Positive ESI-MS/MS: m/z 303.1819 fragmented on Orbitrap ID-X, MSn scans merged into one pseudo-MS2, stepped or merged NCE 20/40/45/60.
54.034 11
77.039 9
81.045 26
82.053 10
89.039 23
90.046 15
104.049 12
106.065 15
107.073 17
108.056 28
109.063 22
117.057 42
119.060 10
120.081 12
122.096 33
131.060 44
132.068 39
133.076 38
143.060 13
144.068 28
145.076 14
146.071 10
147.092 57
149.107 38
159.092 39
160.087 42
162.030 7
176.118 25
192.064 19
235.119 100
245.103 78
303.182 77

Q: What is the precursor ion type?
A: [M+H]+
Q: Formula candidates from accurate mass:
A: C16H22N4O2 (+1.2 ppm), C13H23FN4O3 (-2.6 ppm), C16H30OS2 (+2.7 ppm), C13H26ClF3N2 (+3.2 ppm), C14H27N2O3P (-4.3 ppm); 10 CHNOPSFCl formulas within 5 ppm
Q: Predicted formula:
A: C16H22N4O2
Q: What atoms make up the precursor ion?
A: C16H23N4O2+
